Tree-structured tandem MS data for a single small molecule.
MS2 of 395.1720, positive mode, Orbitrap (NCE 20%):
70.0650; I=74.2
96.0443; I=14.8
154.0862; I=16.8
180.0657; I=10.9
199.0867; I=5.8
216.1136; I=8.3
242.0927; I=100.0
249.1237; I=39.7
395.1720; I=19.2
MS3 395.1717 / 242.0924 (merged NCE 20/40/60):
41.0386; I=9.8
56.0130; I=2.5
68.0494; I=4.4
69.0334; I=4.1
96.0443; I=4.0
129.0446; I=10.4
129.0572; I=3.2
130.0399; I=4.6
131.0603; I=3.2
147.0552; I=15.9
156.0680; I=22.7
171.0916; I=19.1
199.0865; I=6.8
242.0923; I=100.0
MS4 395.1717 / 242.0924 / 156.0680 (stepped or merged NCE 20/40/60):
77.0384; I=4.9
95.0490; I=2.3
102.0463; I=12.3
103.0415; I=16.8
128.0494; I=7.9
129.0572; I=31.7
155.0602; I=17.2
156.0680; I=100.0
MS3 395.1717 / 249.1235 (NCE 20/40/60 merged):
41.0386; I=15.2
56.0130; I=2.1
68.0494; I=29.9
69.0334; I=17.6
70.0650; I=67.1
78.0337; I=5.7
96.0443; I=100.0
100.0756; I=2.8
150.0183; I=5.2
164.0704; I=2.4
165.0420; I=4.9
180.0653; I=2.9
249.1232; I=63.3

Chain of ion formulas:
C21H23N4O4+, minus C8H11NO2 gives C13H12N3O2+, minus C3H4NO2 gives C10H8N2+
C21H23N4O4+, minus C8H6N2O gives C13H17N2O3+
{"adduct": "[M+H]+", "formula": "C21H22N4O4", "smiles": "c1nc2ccccc2nc1OC1CCN(C(=O)Nc2cccc(OC)c2OC)C1"}
